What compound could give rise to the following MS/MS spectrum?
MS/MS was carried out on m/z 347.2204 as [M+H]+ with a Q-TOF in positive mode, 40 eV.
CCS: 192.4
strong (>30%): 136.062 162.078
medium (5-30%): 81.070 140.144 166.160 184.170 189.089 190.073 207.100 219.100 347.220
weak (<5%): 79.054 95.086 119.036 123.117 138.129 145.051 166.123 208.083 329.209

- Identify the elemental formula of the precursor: C17H27N6O2+
- Identify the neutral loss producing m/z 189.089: C9H18O2
- Characteristic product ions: 136.062 = protonated adenine
- Empirical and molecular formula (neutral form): C17H26N6O2
- Compound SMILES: CC(C(=O)NCC1(CCO)CCCCC1)n1cnc2c(N)ncnc21
